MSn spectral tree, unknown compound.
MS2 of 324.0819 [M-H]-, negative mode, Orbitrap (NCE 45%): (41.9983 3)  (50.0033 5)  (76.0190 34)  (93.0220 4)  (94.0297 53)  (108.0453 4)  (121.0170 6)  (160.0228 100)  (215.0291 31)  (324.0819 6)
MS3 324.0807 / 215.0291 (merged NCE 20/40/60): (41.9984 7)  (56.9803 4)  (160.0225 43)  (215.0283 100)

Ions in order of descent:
C17H14N3O2S-, minus C6H7NO gives C11H7N2OS-
formula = C17H15N3O2S
smiles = COc1ccc(C(=O)NCc2ccnc(-c3cccs3)c2)cn1
name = 6-methoxy-N-((2-(thiophen-2-yl)pyridin-4-yl)methyl)nicotinamide
